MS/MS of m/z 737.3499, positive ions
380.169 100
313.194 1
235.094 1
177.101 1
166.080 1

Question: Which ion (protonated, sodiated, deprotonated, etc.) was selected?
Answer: [2M+Na]+
Question: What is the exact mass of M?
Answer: 357.1801
Question: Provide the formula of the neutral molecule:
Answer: C18H23N5O3
Question: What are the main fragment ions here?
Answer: 380.169 C18H23N5NaO3+
Question: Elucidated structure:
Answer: n1c(CN2CC(C(=O)N(C)C)CCC2C(=O)O)ncn1-c1ccccc1
Question: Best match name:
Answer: 5-(dimethylcarbamoyl)-1-[(1-phenyl-1H-1,2,4-triazol-3-yl)methyl]piperidine-2-carboxylic acid
Question: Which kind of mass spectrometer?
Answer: Bruker timsTOF Pro 2
Question: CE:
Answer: 20/40/60 eV combined
Question: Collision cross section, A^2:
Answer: 280.6
